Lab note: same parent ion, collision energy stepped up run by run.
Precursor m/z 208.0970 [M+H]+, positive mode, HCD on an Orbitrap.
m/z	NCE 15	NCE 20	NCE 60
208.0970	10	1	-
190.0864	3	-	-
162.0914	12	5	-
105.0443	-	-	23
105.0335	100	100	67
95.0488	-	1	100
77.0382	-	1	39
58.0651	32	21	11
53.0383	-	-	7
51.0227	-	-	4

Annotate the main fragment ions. 162.0914 C10H12NO+, 105.0335 C7H5O+, 77.0382 C6H5+, 58.0651 C3H8N+
Provide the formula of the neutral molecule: C11H13NO3
Identity: N-benzoyl-2-methylalanine
Inferred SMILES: CC(C)(NC(=O)c1ccccc1)C(=O)O
